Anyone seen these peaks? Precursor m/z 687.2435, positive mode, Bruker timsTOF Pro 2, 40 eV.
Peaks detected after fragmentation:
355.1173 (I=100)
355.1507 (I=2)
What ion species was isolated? [2M+Na]+. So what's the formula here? C19H16N4O2.
